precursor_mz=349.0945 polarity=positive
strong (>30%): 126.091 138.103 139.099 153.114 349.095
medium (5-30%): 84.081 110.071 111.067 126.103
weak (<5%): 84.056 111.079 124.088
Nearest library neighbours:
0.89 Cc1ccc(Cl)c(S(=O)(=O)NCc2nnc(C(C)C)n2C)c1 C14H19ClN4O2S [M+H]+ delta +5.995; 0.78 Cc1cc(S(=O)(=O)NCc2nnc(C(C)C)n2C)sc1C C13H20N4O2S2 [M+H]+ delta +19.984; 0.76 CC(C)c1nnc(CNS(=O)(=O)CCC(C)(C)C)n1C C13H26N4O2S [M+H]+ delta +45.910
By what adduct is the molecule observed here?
[M+H]+
Monoisotopic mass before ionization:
348.0868
Molecular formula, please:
C13H15F3N4O2S
Sum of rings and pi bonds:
7
Resolved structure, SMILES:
CC(C)c1nnc(CNS(=O)(=O)c2cc(F)c(F)c(F)c2)n1C
Which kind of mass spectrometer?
Bruker timsTOF Pro 2
CE:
40 eV
CCS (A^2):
175.8
